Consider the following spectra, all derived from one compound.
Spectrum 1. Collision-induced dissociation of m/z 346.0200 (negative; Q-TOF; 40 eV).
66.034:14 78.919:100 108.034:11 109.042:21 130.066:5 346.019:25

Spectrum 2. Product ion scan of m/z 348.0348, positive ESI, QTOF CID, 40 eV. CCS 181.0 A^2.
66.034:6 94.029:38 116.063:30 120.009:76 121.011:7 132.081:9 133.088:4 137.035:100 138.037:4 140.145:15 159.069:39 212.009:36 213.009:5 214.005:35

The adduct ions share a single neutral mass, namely 347.0273 from 346.0200 as [M-H]-, 347.0275 from 348.0348 as [M+H]+.
1. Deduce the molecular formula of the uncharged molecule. C15H14BrN3O2
2. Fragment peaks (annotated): from the [M-H]- precursor, 130.066 C9H8N-, 109.042 C5H5N2O-, 108.034 C5H4N2O-, 78.919 Br-, 66.034 C4H4N-
3. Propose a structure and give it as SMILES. NC(=O)c1c[nH]c(C(=O)N2CCc3c(Br)cccc3C2)c1
